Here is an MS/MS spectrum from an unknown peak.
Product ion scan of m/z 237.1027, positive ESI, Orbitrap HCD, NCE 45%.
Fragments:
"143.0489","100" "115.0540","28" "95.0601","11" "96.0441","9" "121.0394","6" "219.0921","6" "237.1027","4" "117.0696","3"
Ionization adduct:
[M+H]+
Neutral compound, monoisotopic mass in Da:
236.0950
Which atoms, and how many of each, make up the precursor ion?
C15H13N2O+
Peak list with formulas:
143.0489 C10H7O+; 115.0540 C9H7+; 95.0601 C5H7N2+
m/z 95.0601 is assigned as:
C5H7N2+
Proposed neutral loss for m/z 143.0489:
C5H6N2
Deduce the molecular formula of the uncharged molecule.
C15H12N2O
Q: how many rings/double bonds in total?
11
Compound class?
Organoheterocyclic compounds > Imidazopyridines > Imidazopyridinones
Functional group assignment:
benzene ring
Assigned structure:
O=C1N=C2C=CC=CN2C12Cc1ccccc1C2
